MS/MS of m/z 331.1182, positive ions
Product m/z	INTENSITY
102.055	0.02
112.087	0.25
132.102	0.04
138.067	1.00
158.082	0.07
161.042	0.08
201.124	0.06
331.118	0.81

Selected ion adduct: [M+H]+
Formula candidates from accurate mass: C14H14F4N4O (+1.7 ppm), C9H15FN10OS (-7.8 ppm), C14H14N6O4 (+9.9 ppm); 70 CHNOPSFCl formulas within 10 ppm
Which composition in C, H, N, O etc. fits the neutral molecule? C14H14F4N4O
Molecular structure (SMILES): Cc1cc(NC(=O)NC(c2ccc(F)cc2)C(F)(F)F)n(C)n1
Which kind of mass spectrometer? Bruker timsTOF Pro 2
Energy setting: 20 eV
Collision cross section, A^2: 176.0
